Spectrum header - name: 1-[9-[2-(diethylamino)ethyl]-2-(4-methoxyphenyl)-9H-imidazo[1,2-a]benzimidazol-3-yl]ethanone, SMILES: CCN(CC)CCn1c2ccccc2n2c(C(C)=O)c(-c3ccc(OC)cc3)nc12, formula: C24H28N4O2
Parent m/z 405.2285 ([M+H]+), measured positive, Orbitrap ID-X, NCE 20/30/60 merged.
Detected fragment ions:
44.049 (10%)(C2H6N+)  72.081 (21%)(C4H10N+)  100.112 (100%)(C6H14N+)  405.229 (65%)(C24H29N4O2+)
